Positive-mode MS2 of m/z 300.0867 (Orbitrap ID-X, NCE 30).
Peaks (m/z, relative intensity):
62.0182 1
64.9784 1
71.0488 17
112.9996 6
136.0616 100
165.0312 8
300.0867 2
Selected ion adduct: [M+H]+
Formula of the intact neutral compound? C10H14N5O4P
Translate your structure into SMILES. Nc1ncc2ncn(CC3(OCP(=O)(O)O)CC3)c2n1
Assigned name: Besifovir
